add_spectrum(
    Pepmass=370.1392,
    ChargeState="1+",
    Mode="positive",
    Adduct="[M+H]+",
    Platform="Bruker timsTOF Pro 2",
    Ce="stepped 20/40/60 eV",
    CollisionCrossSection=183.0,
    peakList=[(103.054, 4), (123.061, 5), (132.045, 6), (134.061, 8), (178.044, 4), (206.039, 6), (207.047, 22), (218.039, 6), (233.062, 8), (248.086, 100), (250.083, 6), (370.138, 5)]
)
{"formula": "C20H20FN3OS", "smiles": "C=CCn1c(SC(C)c2ccc(F)cc2)nnc1-c1ccccc1OC"}
